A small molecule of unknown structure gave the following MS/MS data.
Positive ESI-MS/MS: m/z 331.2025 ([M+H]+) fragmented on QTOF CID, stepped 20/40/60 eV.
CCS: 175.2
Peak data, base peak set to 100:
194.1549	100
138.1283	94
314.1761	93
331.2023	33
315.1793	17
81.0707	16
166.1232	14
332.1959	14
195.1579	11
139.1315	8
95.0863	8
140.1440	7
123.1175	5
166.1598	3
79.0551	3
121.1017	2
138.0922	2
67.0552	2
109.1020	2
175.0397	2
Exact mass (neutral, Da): 330.1943. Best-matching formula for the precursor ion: C19H27N2O3+. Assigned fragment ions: 314.1761 C19H24NO3+, 194.1549 C12H20NO+, 166.1232 C10H16NO+, 138.1283 C9H16N+, 81.0707 C6H9+. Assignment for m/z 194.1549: C12H20NO+. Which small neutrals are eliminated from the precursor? H3N (ammonia) to 314.1761. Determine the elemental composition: C19H26N2O3. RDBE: 8. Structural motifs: amide; benzene ring; piperidine. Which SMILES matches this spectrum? NC(=O)c1cccc(OCCC(=O)N2CCC3(CCCC3)CC2)c1.
